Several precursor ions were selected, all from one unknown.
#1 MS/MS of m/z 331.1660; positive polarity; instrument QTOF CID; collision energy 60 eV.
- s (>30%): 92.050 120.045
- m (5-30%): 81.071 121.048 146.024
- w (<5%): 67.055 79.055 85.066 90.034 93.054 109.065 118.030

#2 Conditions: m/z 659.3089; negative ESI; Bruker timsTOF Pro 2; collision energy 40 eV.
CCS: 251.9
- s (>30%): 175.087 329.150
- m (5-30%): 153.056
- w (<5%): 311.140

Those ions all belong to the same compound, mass 330.1587 from 331.1660 as [M+H]+; 330.1581 from 659.3089 as [2M-H]-.
1. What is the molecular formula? C18H22N2O4
2. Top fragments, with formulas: from the [M+H]+ precursor, 146.024 C8H4NO2+; 120.045 C7H6NO+; 92.050 C6H6N+; 85.066 C5H9O+; 81.071 C6H9+
3. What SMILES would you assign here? O=C(CC1(C(=O)O)CCCC1)Nc1ccc(C(=O)NC2CC2)cc1
